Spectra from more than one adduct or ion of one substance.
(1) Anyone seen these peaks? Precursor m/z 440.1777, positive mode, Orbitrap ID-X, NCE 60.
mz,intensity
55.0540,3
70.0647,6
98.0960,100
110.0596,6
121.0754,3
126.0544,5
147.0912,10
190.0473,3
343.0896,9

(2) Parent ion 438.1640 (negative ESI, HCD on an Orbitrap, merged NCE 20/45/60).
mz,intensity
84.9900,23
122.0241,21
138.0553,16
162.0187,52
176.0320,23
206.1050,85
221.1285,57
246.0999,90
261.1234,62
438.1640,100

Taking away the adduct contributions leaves 439.1704 from 440.1777 as [M+H]+; 439.1713 from 438.1640 as [M-H]-.
Formula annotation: C21H24F3N3O4. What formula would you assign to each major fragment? from the [M+H]+ precursor, 343.0896 C15H14F3N2O4+, 147.0912 C9H11N2+, 110.0596 C6H8NO+, 98.0960 C6H12N+, 70.0647 C4H8N+. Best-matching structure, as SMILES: COc1cn(CC(=O)Nc2ccc(OC(F)(F)F)cc2)c(CN2CCCCC2)cc1=O.
